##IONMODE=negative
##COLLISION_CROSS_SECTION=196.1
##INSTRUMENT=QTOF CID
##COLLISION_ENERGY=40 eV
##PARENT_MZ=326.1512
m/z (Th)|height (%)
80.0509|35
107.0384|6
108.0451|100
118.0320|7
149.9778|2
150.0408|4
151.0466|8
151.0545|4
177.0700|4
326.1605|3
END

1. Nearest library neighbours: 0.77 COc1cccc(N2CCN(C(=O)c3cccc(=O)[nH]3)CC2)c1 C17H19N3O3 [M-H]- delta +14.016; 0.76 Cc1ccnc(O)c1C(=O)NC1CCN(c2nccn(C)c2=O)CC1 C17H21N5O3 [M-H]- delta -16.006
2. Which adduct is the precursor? [M-H]-
3. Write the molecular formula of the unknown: C18H21N3O3
4. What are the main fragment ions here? 108.0451 C6H6NO-, 107.0384 C6H5NO-, 80.0509 C5H6N-
5. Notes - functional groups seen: amide, methoxy, aniline nitrogen, benzene ring, pyridine, pyrrolidine
6. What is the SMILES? COc1ccccc1N1CCC(NC(=O)c2ccn(C)c(=O)c2)C1
